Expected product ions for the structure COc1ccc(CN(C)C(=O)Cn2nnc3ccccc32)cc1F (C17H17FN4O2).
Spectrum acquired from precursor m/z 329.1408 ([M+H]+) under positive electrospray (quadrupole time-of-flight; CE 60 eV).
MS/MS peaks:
77.039 15
91.054 3
95.030 2
96.037 9
105.034 11
109.046 7
124.033 5
139.056 100
